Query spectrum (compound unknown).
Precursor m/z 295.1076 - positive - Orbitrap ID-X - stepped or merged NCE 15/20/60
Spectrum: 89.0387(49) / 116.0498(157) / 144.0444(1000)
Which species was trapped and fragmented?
[M+H]+
Candidate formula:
C17H14N2O3
2D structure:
c12ccccc1[nH]cc2C(=O)Nc1ccccc1C(=O)OC
What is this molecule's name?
Cephalandole B
